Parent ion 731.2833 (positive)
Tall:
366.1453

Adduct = [2M+H]+
Neutral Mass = 365.1376
Formula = C20H19N3O4
Fragments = 366.1453 C20H20N3O4+
Instrument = Bruker timsTOF Pro 2
Collision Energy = 20 eV
Ccs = 265.5
